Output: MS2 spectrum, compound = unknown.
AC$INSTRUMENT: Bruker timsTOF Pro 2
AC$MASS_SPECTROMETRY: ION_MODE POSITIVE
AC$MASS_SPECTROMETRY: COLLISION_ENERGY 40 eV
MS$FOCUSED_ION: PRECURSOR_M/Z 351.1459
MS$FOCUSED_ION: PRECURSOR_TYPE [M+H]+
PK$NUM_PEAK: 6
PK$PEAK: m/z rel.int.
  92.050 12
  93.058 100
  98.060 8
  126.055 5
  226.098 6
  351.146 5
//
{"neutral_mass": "350.1379", "formula": "C19H18N4O3", "groups": "lactam, benzene ring, pyridine", "smiles": "O=C1CC(c2nc(-c3cccc(OCc4cccnc4)c3)no2)CCN1", "name": "4-(3-{3-[(pyridin-3-yl)methoxy]phenyl}-1,2,4-oxadiazol-5-yl)piperidin-2-one"}
